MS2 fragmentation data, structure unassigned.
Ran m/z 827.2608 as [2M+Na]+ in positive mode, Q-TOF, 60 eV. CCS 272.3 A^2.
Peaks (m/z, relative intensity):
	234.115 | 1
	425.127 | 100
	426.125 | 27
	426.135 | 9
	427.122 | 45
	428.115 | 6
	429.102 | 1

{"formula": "C21H23ClN2O4", "name": "1-(5-chloro-2-methoxyphenyl)-N-[2-(4-methoxyphenyl)ethyl]-5-oxopyrrolidine-3-carboxamide", "smiles": "COc1ccc(CCNC(=O)C2CC(=O)N(c3cc(Cl)ccc3OC)C2)cc1"}
